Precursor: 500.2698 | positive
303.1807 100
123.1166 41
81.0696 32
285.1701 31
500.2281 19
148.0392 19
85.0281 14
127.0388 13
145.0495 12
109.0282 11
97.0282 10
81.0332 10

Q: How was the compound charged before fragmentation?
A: [M+NH4]+
Q: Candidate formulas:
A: C21H37F2N2O6P (+0.5 ppm), C21H38O12 (-0.7 ppm), C19H38ClF3N2O6 (-2.2 ppm), C21H35ClN8OS (+3.5 ppm); 102 CHNOPSFCl formulas within 5 ppm
Q: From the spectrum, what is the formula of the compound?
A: C21H38O12
Q: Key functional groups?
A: ester, alcohol, glycoside
Q: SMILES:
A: CC(C)CCCCCC(=O)OCC1OC(OC2OC(CO)C(O)C(O)C2O)C(O)C(O)C1O
Q: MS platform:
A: Orbitrap ID-X
Q: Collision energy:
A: NCE 20/45/60 merged
